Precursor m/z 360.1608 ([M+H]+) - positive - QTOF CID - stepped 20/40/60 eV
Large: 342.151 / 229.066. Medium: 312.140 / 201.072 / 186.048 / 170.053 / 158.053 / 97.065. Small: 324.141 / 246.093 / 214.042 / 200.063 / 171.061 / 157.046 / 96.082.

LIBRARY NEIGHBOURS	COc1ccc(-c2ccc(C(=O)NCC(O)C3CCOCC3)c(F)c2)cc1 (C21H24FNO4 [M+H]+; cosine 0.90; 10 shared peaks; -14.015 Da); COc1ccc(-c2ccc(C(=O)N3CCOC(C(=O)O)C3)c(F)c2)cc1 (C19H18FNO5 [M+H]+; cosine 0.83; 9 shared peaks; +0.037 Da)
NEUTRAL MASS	359.1533
CANDIDATE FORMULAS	C11H24F2N5O4P (+0.4 ppm), C20H22FNO4 (+0.7 ppm), C17H27Cl2N3O (+1.1 ppm), C18H24F3NOS (+1.3 ppm), C16H18FN7O2 (+8.1 ppm); 64 CHNOPSFCl formulas within 10 ppm
FORMULA	C20H22FNO4
PRECURSOR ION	C20H23FNO4+
FRAGMENTS	342.151 C20H21FNO3+, 312.140 C19H19FNO2+, 229.066 C14H10FO2+, 201.072 C13H10FO+, 186.048 C12H7FO+, 170.053 C12H7F+, 158.053 C11H7F+, 97.065 C6H9O+
GROUPS	amide; alcohol; methoxy; benzene ring; aryl fluoride
SMILES	COc1ccc(-c2ccc(C(=O)NCC3(O)CCOCC3)c(F)c2)cc1
